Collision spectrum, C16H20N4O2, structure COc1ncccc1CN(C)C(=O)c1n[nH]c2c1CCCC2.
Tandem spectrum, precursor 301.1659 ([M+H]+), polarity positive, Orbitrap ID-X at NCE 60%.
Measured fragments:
Tall (30-100%): m/z 110.060 [C6H8NO+]
Medium (5-30%): m/z 122.060 [C7H8NO+]	94.065 [C6H8N+]	92.050 [C6H6N+]	65.039
Short (0-5%): m/z 96.045 [C5H6NO+]	53.039 [C4H5+]
